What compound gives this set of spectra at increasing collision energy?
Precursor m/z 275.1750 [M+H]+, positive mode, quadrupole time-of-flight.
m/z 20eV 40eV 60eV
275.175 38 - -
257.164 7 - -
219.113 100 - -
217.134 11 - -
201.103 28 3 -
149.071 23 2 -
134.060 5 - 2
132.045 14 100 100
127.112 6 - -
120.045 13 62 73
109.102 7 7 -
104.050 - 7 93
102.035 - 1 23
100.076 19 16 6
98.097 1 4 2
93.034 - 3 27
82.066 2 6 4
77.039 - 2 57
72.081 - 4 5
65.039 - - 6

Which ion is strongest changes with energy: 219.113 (C12H15N2O2+) at the low end, 132.045 (C8H6NO+) at the high end.
FRAGMENTS	219.113 C12H15N2O2+; 217.134 C13H17N2O+; 201.103 C12H13N2O+; 149.071 C8H9N2O+; 132.045 C8H6NO+; 120.045 C7H6NO+; 104.050 C7H6N+; 102.035 C7H4N+
FORMULA	C16H22N2O2
SMILES	CC1(C)CC(NCc2nc3ccccc3o2)C(C)(C)O1
NAME	N-[(1,3-benzoxazol-2-yl)methyl]-2,2,5,5-tetramethyloxolan-3-amine
